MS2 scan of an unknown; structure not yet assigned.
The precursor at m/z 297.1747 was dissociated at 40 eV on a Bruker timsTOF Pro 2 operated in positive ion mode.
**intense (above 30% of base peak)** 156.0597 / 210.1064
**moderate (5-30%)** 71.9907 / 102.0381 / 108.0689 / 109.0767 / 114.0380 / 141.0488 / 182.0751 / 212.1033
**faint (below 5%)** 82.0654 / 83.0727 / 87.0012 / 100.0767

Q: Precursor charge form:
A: [M+H]+
Q: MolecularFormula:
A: C14H24N4OS
Q: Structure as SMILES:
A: CC(C)c1nsc(N2CCCC2CN2CCOCC2)n1
